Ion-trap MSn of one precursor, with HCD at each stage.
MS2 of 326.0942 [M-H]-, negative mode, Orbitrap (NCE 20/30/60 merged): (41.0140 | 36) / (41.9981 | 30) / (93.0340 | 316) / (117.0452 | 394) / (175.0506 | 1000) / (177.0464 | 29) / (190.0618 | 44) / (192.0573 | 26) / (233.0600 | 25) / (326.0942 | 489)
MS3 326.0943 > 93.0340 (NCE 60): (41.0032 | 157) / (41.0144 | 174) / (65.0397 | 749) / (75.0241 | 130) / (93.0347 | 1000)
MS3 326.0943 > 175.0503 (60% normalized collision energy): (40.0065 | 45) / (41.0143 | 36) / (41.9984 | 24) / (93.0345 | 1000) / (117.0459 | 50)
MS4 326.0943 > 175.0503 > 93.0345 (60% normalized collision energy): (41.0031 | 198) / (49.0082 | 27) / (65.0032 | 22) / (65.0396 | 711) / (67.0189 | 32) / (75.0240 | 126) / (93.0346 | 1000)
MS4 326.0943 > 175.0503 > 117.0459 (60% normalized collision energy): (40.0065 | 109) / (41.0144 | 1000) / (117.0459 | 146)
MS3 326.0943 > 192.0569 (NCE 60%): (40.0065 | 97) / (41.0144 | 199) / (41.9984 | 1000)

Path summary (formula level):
C17H13FN3O3- -(C11H8FN3O2)-> C6H5O-
FORMULA	C17H14FN3O3
SMILES	O=C(COc1ccccc1)Nc1nnc(Cc2ccc(F)cc2)o1
